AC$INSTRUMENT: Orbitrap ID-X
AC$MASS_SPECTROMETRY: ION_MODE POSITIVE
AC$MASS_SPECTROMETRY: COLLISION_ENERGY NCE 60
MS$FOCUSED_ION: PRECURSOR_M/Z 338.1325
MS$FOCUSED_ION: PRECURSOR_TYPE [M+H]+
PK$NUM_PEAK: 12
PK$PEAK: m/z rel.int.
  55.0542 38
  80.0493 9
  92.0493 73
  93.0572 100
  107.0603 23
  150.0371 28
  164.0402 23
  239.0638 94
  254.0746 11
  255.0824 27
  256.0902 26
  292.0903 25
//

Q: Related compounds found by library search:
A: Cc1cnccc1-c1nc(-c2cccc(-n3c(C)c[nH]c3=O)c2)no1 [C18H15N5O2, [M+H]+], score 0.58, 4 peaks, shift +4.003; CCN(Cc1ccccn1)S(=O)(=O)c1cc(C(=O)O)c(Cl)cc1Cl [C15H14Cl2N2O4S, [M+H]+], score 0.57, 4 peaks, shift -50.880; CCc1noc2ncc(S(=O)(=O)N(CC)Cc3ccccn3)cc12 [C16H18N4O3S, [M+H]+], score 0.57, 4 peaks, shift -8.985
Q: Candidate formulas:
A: C19H19N3OS (+1.0 ppm), C11H20F5N3OS (+1.5 ppm), C9H17F2N9OS (+2.2 ppm), C8H22ClF2N7OS (-3.2 ppm); 30 CHNOPSFCl formulas within 5 ppm
Q: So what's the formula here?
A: C19H19N3OS
Q: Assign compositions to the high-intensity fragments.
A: 239.0638 C14H11N2S+; 150.0371 C8H8NS+; 93.0572 C6H7N+; 92.0493 C6H6N+; 55.0542 C4H7+
Q: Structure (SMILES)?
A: Cc1cccc2sc(N(Cc3cccnc3)C(=O)C3CCC3)nc12
